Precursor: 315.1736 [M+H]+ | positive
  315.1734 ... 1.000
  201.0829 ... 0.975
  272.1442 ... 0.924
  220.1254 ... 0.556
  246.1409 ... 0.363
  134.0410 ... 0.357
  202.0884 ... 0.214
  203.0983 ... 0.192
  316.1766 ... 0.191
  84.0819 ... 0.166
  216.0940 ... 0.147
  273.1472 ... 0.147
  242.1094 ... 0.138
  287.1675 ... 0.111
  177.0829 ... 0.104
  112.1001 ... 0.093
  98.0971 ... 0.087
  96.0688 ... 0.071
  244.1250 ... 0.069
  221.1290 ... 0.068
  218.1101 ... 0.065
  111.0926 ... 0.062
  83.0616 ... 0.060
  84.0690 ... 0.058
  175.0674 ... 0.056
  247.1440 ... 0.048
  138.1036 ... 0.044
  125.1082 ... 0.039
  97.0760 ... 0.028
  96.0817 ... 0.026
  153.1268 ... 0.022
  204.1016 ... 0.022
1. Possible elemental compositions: C14H28ClFO4 (+1.0 ppm), C23H22O (-2.4 ppm), C16H19FN6 (+2.5 ppm), C15H29ClF2S (+5.3 ppm); 34 CHNOPSFCl formulas within 10 ppm
2. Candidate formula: C16H19FN6
3. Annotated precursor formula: C16H20FN6+
4. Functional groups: tertiary amine; nitrile; benzene ring; pyrrolidine; aryl fluoride
5. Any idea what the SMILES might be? CN(C)C1CN(Cc2ccc(C#N)cc2F)CC1n1ccnn1
6. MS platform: Bruker timsTOF Pro 2
7. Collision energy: 20 eV
8. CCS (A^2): 177.5
